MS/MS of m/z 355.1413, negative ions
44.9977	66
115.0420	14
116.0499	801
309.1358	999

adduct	[M+HCOO]-
candidate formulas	C17H18N4O2 (+0.4 ppm), C9H20ClFN8O (-0.5 ppm), C9H22N6O4S (+2.5 ppm), C15H23N2O3P (-4.9 ppm); 17 CHNOPSFCl formulas within 5 ppm
formula	C17H18N4O2
fragments	309.1358 C17H17N4O2-, 116.0499 C8H6N-
neutral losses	CH2O2 (formic acid from the adduct) to 309.1358
smiles	c1(NC(=O)c2ccc3[nH]ccc3c2)cnn(CC2CCCO2)c1
name	N-{1-[(oxolan-2-yl)methyl]-1H-pyrazol-4-yl}-1H-indole-5-carboxamide
instrument	Orbitrap ID-X
collision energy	stepped or merged NCE 15/20/60
